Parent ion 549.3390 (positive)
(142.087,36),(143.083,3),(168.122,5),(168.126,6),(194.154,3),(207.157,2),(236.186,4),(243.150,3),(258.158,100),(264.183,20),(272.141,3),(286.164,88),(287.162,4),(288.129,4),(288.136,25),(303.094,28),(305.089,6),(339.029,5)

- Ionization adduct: [2M+Na]+
- Neutral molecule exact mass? 263.1746
- What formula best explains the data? C13H21N5O
- Assign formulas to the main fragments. 286.164 C13H21N5NaO+
- Substructures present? amide, piperidine
- Connectivity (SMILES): CC(C(=O)N1CCCCC1Cc1nn[nH]n1)C1CC1
- Exam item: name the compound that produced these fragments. 2-cyclopropyl-1-{2-[(2H-1,2,3,4-tetrazol-5-yl)methyl]piperidin-1-yl}propan-1-one
- MS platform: Bruker timsTOF Pro 2
- Energy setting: 40 eV
- Collision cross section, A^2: 227.3
